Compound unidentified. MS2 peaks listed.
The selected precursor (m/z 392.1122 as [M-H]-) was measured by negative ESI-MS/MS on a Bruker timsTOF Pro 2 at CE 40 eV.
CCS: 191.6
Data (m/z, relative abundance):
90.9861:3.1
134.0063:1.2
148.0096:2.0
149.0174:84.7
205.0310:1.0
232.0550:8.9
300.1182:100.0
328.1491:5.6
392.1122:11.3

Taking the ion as [M-H]-, the neutral mass is 392.1122 + 1.0073 = 393.1195 Da.
Exam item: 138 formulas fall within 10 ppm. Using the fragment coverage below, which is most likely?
C13H18F3N7O2S 0.0 ppm, 100%
C16H28NO4PS2 -0.7 ppm, 100%
C14H22F2N5O2PS -1.3 ppm, 100%
C18H23N3O3S2 +3.5 ppm, 100%
Fragment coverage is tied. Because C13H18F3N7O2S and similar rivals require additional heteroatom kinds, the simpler C18H23N3O3S2 is chosen (+3.5 ppm; RDBE 9).
How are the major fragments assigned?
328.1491 C18H22N3OS-, loss of sulfur dioxide (O2S)
300.1182 C16H18N3OS-, loss of C2H4O2S
232.0550 C11H10N3OS-, loss of C7H12O2S
149.0174 C7H5N2S-, loss of C11H17NO3S
90.9861 C2H3O2S-, loss of C16H19N3OS
Final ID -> O=C(CN1CCS(=O)(=O)C2(CCCCC2)C1)Nc1nc2ccccc2s1 | C18H23N3O3S2
